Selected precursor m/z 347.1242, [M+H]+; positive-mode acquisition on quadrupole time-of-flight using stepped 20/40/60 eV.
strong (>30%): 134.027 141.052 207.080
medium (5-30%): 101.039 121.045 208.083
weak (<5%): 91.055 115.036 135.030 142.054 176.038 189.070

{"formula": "C15H20F2N2O3S", "smiles": "CC(c1ccc(F)c(F)c1)N(C)C(=O)CCN1CCCS1(=O)=O"}
